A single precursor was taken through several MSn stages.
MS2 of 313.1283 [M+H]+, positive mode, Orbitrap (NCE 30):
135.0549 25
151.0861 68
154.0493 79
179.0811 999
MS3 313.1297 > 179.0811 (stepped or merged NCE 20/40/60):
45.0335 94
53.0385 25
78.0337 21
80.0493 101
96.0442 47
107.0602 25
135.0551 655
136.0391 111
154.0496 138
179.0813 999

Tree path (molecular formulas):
C16H17N4O3+ -(C7H6N2O)-> C9H11N2O2+
formula	C16H16N4O3
smiles	Cn1cccc(C(=O)NCCn2cc(-c3ccco3)cn2)c1=O
